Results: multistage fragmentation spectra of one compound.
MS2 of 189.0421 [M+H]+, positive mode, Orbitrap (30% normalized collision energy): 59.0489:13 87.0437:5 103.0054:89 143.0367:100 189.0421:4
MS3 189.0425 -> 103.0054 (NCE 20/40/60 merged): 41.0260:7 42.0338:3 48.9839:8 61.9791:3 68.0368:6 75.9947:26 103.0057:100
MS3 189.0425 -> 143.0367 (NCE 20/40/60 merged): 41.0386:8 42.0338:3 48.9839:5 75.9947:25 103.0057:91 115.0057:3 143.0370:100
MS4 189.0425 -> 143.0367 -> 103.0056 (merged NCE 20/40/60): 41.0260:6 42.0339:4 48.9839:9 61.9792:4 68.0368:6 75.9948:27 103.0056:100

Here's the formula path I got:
C7H10ClN2O2+ -(C4H6O2)-> C3H4ClN2+
C7H10ClN2O2+ -(CH2O2)-> C6H8ClN2+ -(C3H4)-> C3H4ClN2+
- Which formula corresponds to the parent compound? C7H9ClN2O2
- 2D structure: CC(C)(C(=O)O)n1cc(Cl)cn1
